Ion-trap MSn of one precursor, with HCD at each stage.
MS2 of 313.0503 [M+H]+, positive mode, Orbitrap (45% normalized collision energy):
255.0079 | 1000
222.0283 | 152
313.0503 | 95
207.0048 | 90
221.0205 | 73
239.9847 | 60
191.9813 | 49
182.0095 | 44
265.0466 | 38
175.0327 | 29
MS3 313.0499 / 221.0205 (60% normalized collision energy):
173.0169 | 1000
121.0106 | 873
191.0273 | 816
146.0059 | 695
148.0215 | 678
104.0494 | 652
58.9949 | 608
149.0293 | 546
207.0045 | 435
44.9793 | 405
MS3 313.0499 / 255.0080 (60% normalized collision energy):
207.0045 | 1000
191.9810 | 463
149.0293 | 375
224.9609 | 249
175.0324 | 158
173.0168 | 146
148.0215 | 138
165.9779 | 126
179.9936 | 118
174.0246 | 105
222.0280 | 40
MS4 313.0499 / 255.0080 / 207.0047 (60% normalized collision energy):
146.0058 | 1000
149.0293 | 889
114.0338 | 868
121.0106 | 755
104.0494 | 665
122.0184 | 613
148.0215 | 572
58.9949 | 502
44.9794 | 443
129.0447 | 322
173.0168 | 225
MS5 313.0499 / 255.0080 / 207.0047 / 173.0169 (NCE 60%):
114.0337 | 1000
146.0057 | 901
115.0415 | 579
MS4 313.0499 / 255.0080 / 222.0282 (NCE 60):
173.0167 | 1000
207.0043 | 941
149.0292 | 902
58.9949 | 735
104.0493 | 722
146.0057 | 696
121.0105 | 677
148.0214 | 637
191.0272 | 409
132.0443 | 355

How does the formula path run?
C13H17N2OS3+, minus C3H8OS gives C10H9N2S2+
C13H17N2OS3+, minus C3H6O gives C10H11N2S3+, minus CH4S gives C9H7N2S2+, minus H2S gives C9H5N2S+
C13H17N2OS3+, minus C3H6O gives C10H11N2S3+, minus HS gives C10H10N2S2+
Formula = C13H16N2OS3
Smiles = CSc1nc(SC)c2c3c(sc2n1)COC(C)(C)C3
